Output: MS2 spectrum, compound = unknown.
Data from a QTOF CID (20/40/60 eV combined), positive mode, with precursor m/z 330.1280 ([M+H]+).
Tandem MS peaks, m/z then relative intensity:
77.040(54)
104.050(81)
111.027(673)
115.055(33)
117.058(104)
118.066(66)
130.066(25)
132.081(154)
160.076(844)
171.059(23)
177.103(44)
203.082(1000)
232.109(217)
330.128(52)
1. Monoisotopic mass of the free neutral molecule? 329.1198
2. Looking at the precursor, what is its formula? C17H20N3O2S+
3. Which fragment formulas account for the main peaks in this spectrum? 232.109 C12H14N3O2+; 203.082 C11H11N2O2+; 160.076 C10H10NO+; 132.081 C9H10N+; 118.066 C8H8N+; 117.058 C8H7N+; 111.027 C6H7S+; 104.050 C7H6N+
4. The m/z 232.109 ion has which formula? C12H14N3O2+
5. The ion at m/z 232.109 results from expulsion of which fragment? C5H6S
6. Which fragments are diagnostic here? 77.040 = phenyl
7. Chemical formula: C17H19N3O2S
8. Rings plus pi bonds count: 10
9. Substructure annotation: lactam, urea, benzene ring, thiophene
10. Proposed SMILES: O=C1CC(NC(=O)NCc2sccc2C)CN1c1ccccc1
11. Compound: 3-[(3-methylthiophen-2-yl)methyl]-1-(5-oxo-1-phenylpyrrolidin-3-yl)urea
